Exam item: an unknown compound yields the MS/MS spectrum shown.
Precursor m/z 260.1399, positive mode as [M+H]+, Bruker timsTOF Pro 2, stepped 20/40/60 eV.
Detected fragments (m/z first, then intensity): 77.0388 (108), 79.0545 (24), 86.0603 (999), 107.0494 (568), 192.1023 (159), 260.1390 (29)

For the [M+H]+ case the neutral comes to 260.1399 - 1.0073 = 259.1326 Da.
Formula: C14H17N3O2, +2.1 ppm, RDBE 8 (one of 12 candidates at 10 ppm).
Key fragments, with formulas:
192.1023 C11H14NO2+, loss of C3H4N2
107.0494 C7H7O+, loss of C7H11N3O; hydroxybenzyl
86.0603 C4H8NO+, loss of C10H10N2O
77.0388 C6H5+, loss of C8H13N3O2; phenyl
Parts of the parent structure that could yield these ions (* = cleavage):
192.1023 *CCCC(=O)NCc1ccc(O)cc1
107.0494 *Cc1ccc(O)cc1
77.0388 *c1ccc(*)cc1
Final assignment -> N-[(4-hydroxyphenyl)methyl]-4-(1H-imidazol-1-yl)butanamide, C14H17N3O2, O=C(CCCn1ccnc1)NCc1ccc(O)cc1
